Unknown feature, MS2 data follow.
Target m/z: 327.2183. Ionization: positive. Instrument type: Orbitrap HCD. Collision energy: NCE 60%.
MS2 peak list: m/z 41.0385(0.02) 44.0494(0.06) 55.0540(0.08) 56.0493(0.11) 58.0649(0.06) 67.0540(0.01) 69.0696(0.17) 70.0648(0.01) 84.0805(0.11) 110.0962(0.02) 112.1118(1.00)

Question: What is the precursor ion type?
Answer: [M+H]+
Question: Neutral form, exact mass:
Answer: 326.2107
Question: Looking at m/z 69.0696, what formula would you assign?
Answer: C5H9+
Question: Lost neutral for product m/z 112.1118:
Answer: C12H13N3O
Question: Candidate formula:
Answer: C19H26N4O
Question: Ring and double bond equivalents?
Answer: 9
Question: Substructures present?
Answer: amide; tertiary amine; benzene ring; piperidine; pyrazole
Question: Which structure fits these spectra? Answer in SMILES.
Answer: Cc1cccc(C)c1NC(=O)c1cnn(CCN2CCCCC2)c1
